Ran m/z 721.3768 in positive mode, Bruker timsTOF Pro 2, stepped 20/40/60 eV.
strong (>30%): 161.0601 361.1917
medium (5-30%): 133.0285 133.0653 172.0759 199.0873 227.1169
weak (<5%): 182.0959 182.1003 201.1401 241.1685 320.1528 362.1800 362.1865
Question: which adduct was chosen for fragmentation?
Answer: [2M+H]+
Question: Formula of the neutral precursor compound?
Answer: C23H24N2O2
Question: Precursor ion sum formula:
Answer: C46H49N4O4+
Question: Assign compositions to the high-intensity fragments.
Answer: 361.1917 C23H25N2O2+, 227.1169 C14H15N2O+, 199.0873 C12H11N2O+, 161.0601 C10H9O2+, 133.0285 C8H5O2+
Question: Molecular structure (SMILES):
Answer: C=CCOc1ccccc1C(=O)N1CCC(c2c[nH]c3ccccc23)CC1
Question: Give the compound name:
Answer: 3-{1-[2-(prop-2-en-1-yloxy)benzoyl]piperidin-4-yl}-1H-indole
